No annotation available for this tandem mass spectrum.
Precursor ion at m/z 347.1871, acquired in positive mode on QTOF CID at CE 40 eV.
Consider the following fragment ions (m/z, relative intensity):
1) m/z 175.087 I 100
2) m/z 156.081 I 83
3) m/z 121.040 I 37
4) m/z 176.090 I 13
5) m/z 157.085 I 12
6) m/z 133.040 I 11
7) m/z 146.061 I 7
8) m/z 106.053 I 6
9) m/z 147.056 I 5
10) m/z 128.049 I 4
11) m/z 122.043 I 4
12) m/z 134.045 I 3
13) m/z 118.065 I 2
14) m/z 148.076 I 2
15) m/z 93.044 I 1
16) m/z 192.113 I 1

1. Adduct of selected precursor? [M+H]+
2. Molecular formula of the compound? C21H22N4O
3. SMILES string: O=C(NCCc1ccc2ccccc2n1)c1ccc(NCC2CC2)nc1
